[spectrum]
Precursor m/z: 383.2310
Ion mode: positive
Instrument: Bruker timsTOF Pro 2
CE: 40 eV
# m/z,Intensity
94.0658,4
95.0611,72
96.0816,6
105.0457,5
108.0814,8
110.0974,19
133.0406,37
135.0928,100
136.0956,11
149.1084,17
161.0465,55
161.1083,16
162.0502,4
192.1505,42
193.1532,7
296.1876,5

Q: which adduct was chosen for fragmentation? [M+H]+
MolecularFormula: C19H26N8O
Enter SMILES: c12cc(C(=O)N(C)CC3CCCN(C)C3c3cnn(C)c3)cnc1n(C)nn2
